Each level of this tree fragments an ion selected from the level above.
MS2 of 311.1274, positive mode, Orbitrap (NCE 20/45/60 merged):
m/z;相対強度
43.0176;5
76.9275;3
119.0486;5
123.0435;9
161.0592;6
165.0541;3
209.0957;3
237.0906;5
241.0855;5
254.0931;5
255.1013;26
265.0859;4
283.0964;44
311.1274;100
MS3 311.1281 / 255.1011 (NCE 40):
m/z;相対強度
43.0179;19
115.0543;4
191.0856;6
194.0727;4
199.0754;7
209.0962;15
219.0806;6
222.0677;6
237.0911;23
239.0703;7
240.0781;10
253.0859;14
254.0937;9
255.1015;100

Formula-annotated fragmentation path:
C19H19O4+, minus C3H4O gives C16H15O3+
adduct	[M+H]+
formula	C19H18O4
class	Cycloheptafurans
smiles	CCOc1cc(-c2ccc(O)cc2)cc(=O)c2c(C)oc(C)c12
name	8-ethoxy-6-(4-hydroxyphenyl)-1,3-dimethyl-4H-cyclohepta[c]furan-4-one
